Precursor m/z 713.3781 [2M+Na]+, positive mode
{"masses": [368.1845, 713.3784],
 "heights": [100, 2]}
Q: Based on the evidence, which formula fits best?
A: C20H27NO4
Q: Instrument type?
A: Bruker timsTOF Pro 2
Q: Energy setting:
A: 20 eV
Q: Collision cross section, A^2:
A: 262.7
